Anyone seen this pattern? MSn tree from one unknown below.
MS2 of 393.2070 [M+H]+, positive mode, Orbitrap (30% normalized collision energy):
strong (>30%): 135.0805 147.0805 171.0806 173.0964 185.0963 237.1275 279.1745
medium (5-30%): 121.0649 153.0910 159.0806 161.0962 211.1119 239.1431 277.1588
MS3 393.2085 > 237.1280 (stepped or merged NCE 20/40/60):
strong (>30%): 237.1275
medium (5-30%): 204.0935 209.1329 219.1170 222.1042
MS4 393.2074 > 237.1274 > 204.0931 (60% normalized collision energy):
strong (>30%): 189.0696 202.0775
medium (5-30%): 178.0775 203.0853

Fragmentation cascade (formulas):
C22H30FO5+ -(C8H12O3)-> C14H18FO2+
C22H30FO5+ -(C5H13FO4)-> C17H17O+ -(CH5O)-> C16H12+
{"formula": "C22H29FO5", "class": "Hydroxysteroids", "smiles": "CC1CC2C3CCC4=CC(=O)C=CC4(C)C3(F)C(O)CC2(C)C1(O)C(=O)CO"}
